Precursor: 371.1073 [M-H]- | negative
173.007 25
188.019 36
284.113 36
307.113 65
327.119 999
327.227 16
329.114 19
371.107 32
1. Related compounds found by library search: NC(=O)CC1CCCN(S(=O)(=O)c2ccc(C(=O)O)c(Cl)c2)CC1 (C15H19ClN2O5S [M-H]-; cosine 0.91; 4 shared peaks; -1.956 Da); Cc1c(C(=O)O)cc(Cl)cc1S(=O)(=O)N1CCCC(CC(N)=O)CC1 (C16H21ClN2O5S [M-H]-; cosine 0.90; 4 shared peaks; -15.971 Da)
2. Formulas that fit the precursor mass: C17H14F2N6O2 (-0.1 ppm), C16H21FN2O5S (-2.5 ppm), C11H22ClF5N4S (-7.6 ppm), C15H30ClO2PS2 (+8.7 ppm), C15H24Cl2F2N2O2 (-10.0 ppm); 125 CHNOPSFCl formulas within 10 ppm
3. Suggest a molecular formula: C16H21FN2O5S
4. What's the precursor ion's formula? C16H20FN2O5S-
5. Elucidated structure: O=S(=O)(c1cc(C)cc(C(=O)O)c1F)N1CCCC(CC(N)=O)CC1
6. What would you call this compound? 3-{[4-(carbamoylmethyl)azepan-1-yl]sulfonyl}-2-fluoro-5-methylbenzoic acid
7. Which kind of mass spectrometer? Bruker timsTOF Pro 2
8. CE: 20 eV
9. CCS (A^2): 178.6
